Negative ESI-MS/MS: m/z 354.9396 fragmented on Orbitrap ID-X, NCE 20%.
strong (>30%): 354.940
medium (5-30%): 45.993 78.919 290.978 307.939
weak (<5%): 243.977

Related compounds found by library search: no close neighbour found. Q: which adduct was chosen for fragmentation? [M-H]-. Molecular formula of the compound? C12H9BrN2O4S. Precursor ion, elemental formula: C12H8BrN2O4S-. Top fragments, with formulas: 307.939 C12H7BrNO2S-, 78.919 Br-, 45.993 NO2-. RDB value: 9. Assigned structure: O=[N+]([O-])c1ccccc1S(=O)(=O)Nc1ccc(Br)cc1. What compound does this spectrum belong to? N-(4-bromophenyl)-2-nitrobenzenesulfonamide.
